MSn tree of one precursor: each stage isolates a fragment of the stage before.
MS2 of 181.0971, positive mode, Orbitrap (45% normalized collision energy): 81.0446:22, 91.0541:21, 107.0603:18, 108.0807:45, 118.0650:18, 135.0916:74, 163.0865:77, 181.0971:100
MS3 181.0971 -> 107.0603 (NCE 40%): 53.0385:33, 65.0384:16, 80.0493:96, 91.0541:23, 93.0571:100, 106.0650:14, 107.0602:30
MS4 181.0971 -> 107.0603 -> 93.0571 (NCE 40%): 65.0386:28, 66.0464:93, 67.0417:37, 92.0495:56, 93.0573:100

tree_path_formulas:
C9H13N2O2+ -(C3H6O2)-> C6H7N2+ -(N)-> C6H7N+
Which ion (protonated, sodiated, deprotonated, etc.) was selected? [M+H]+. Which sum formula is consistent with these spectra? C9H12N2O2. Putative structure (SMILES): O=C(O)c1n[nH]c2c1CCCCC2.
